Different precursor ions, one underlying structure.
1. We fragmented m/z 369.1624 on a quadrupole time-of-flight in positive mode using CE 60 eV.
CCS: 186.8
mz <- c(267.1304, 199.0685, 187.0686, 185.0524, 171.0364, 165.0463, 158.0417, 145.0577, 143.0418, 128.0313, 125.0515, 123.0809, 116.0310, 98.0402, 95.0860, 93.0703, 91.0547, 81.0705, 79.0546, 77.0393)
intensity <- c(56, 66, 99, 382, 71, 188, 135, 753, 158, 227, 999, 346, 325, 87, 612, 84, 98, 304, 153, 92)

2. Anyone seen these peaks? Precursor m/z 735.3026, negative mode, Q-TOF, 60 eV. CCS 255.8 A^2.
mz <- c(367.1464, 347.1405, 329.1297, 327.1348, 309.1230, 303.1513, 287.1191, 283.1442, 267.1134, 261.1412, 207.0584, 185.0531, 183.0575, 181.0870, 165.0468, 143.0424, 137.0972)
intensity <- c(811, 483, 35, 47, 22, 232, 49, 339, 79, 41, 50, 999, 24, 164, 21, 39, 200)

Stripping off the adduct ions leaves 368.1551 from 369.1624 as [M+H]+, 368.1549 from 735.3026 as [2M-H]-.
- Molecular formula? C18H22F2N2O4
- Interpreted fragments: from the [M+H]+ precursor, 185.0524 C8H7F2N2O+, 145.0577 C6H7F2N2+, 125.0515 C6H6FN2+, 123.0809 C8H11O+, 95.0860 C7H11+
- Identify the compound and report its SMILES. c1(NC(C)=O)cc(NC(=O)CC2(CC(=O)O)CCCCC2)c(F)cc1F
